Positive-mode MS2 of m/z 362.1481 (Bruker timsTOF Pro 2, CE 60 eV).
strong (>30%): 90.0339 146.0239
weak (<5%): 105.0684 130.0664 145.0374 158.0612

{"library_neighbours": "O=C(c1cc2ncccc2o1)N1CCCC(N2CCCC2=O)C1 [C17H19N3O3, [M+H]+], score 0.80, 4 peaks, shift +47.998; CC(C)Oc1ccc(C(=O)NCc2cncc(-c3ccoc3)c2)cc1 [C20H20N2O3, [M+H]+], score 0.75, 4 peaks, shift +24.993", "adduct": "[M+Na]+", "formula": "C19H21N3O3", "fragments": "146.0239 C8H4NO2+, 90.0339 C6H4N+", "smiles": "O=C(Nc1ccccc1C(=O)N1CCCC1)c1noc2c1CCCC2"}
